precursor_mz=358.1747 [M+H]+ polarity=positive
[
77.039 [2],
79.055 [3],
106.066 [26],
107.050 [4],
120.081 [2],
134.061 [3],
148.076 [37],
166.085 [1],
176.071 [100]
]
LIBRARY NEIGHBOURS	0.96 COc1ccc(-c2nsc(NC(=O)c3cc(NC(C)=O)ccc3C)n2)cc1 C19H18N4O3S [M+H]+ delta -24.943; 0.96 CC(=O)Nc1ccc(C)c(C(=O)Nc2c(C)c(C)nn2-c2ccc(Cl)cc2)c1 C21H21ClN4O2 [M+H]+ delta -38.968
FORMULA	C17H22F3N3O2
FRAGMENTS	176.071 C10H10NO2+; 106.066 C7H8N+
SMILES	CC(=O)Nc1ccc(C)c(C(=O)NCC2CCN(CC(F)(F)F)C2)c1
INSTRUMENT	Bruker timsTOF Pro 2
COLLISION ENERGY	40 eV
CCS	180.3
